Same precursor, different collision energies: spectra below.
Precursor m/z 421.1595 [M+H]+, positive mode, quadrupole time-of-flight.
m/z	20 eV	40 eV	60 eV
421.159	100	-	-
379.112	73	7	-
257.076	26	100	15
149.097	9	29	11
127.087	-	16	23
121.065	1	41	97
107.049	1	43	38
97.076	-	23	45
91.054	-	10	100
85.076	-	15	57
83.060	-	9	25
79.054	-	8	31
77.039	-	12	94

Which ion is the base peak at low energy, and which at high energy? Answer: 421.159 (C21H26FN2O4S+) and 91.054 (C7H7+), respectively.
FRAGMENTS: 379.112 C18H20FN2O4S+, 257.076 C11H14FN2O2S+, 149.097 C10H13O+, 127.087 C6H11N2O+, 121.065 C8H9O+, 107.049 C7H7O+, 97.076 C5H9N2+, 91.054 C7H7+
FORMULA: C21H25FN2O4S
SMILES: CC(C)c1ccccc1OCC(=O)N1CCN(S(=O)(=O)c2ccc(F)cc2)CC1
